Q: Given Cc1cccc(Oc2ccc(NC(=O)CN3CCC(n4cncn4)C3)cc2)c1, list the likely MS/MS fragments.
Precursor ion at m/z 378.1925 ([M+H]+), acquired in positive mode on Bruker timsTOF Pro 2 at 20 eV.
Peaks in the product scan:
82.0656 ... 21.6 C5H8N+; 151.0981 ... 90.6 C7H11N4+; 309.1602 ... 38.8 C19H21N2O2+; 378.1931 ... 100.0 C21H24N5O2+
CCS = 206.3
